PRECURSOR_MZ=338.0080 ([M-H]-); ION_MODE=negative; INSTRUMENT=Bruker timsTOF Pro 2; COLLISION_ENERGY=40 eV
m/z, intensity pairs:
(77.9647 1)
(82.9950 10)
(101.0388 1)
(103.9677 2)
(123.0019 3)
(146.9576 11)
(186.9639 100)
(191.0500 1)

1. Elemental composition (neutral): C13H10FN3O3S2
2. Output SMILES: Cc1ccc(F)cc1-c1nnc(NS(=O)(=O)c2ccsc2)o1
